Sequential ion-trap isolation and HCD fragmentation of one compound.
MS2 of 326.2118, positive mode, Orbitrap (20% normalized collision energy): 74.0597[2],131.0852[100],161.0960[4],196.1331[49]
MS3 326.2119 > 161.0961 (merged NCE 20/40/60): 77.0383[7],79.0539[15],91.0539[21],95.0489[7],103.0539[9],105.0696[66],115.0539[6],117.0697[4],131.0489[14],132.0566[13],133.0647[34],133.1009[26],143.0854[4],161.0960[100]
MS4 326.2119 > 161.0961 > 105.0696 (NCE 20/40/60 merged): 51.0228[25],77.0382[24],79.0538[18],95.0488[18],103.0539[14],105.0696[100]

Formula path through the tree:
C21H28NO2+ -(C10H15NO)-> C11H13O+ -(C3H4O)-> C8H9+
Question: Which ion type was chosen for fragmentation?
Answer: [M+H]+
Question: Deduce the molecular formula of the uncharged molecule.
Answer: C21H27NO2
Question: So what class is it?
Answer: Benzenoids > Tetralins
Question: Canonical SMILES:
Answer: CCc1ccccc1OCC(O)CNC1CCCc2ccccc21
